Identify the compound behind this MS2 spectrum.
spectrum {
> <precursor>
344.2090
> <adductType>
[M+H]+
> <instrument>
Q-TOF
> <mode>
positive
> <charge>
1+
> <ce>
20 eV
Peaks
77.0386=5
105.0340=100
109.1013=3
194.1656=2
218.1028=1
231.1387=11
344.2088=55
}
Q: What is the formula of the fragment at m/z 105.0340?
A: C7H5O+
Q: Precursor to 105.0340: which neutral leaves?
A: C11H21N5O
Q: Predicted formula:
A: C18H25N5O2
Q: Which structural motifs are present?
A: amide; alcohol; benzene ring
Q: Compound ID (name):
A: N-{[2-(3-cyclopentyl-2-hydroxypropyl)-2H-1,2,3,4-tetrazol-5-yl]methyl}-N-methylbenzamide
Q: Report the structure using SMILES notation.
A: CN(Cc1nnn(CC(O)CC2CCCC2)n1)C(=O)c1ccccc1
